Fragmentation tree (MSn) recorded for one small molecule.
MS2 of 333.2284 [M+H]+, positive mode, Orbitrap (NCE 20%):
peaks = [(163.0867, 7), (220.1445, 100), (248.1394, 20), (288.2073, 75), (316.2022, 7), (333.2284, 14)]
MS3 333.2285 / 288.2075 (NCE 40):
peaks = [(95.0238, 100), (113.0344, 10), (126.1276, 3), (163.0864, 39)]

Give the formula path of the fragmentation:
C18H29N4O2+, minus CH3NO gives C17H26N3O+
From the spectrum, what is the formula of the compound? C18H28N4O2. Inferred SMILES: CC1(C)CCC(NC(=O)c2ccnn2C2CCCC2)(C(N)=O)CC1.
